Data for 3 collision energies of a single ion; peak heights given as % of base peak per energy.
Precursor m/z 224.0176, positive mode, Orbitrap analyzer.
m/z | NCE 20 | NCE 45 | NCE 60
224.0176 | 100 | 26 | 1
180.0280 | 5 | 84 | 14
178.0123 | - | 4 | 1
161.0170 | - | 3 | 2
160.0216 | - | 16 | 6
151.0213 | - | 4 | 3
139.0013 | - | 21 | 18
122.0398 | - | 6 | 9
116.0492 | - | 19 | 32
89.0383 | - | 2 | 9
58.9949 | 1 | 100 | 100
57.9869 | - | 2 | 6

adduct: [M+H]+
fragments: 180.0280 C9H7FNS+; 160.0216 C9H6NS+
formula: C10H6FNO2S
smiles: O=C(O)c1cnc(-c2ccccc2F)s1
